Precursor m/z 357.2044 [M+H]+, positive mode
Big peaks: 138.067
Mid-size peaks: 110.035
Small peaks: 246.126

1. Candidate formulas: C18H24N6O2 (+2.9 ppm), C10H29ClN10S (-4.1 ppm), C16H34Cl2N2O2 (-7.3 ppm); 48 CHNOPSFCl formulas within 10 ppm
2. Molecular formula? C18H24N6O2
3. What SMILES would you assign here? CCn1nc(C)c(C(=O)N2CC3CCCC3(c3nnc(C4CC4)o3)C2)n1
4. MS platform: Bruker timsTOF Pro 2
5. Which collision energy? 40 eV
6. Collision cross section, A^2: 188.5
